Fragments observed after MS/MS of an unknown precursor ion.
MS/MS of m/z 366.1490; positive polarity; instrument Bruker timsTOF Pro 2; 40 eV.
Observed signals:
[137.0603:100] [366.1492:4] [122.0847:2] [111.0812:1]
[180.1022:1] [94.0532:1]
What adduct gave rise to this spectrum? [M+H]+. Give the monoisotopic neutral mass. 365.1409. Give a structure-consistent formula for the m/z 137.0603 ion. C8H9O2+. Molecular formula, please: C17H23N3O4S. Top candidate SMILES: CCc1cc(C)c(C(=O)N2CCS(=O)(=O)CC2c2cnn(CC)c2)o1. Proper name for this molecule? 3-(1-ethyl-1H-pyrazol-4-yl)-4-(5-ethyl-3-methylfuran-2-carbonyl)-1lambda6-thiomorpholine-1,1-dione.
